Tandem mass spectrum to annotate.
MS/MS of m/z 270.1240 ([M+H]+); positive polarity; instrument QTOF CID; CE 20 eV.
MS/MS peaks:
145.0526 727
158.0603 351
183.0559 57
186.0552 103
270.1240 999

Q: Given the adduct [M+H]+, what is the neutral mass? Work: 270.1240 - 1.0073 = 269.1167 Da.
Formula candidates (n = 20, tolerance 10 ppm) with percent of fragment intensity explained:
C15H15N3O2 +1.1 ppm, 100%
C10H16ClN7 +4.3 ppm, 63%
C8H12FN9O +6.8 ppm, 87%
C8H20N3O5P +9.9 ppm, 87%
Best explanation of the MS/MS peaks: C15H15N3O2 (+1.1 ppm, RDBE 10).
Interpretation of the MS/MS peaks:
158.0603 C10H8NO+, loss of C5H8N2O
145.0526 C9H7NO+, loss of C6H9N2O
Structural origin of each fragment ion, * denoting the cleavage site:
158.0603 *COc1cccc2cccnc12
145.0526 *Oc1cccc2cccnc12
Result: 8-{[5-(propan-2-yl)-1,3,4-oxadiazol-2-yl]methoxy}quinoline | C15H15N3O2 | CC(C)c1nnc(COc2cccc3cccnc23)o1
